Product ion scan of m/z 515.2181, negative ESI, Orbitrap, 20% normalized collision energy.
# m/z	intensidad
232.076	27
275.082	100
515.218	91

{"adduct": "[M-H]-", "formula": "C31H28N6O2", "fragments": "275.082 C17H11N2O2-; 232.076 C16H10NO-", "class": "Organoheterocyclic compounds > Isoindoles and derivatives > Isoindolines", "smiles": "Cn1cnc(Cn2ccc3ccc(CNCc4[nH]c5ccccc5c4C4NC(=O)c5ccc(O)cc54)cc32)c1"}
